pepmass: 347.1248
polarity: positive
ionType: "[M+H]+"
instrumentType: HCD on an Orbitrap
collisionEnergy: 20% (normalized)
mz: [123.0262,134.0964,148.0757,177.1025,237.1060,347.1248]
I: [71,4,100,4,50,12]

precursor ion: C18H23N2OS2+
formula: C18H22N2OS2
rdbe: 9
groups: amide, aniline nitrogen, thioether, benzene ring, thiophene
smiles: c1(C2CCN(C(=O)c3cccc(N(C)C)c3)CCS2)cccs1
